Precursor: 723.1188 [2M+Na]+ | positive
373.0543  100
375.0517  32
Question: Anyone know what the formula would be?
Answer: C14H14ClF3N2O3
Question: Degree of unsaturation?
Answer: 7
Question: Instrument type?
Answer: Bruker timsTOF Pro 2
Question: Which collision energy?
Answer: 40 eV
Question: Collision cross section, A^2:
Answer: 236.3
